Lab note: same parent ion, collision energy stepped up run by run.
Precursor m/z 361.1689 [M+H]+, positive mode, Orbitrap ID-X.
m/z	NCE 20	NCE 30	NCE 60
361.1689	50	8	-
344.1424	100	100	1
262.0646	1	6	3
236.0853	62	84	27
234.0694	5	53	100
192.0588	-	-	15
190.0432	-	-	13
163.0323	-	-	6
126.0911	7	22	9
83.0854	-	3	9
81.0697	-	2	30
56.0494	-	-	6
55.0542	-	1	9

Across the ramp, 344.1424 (C18H22N3O2S+) is the base peak at the low end and 234.0694 (C11H12N3OS+) at the high end.
1. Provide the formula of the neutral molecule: C18H24N4O2S
2. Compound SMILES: NC1CCCC(C(=O)Nc2ccc3nc(N4CCOCC4)sc3c2)C1
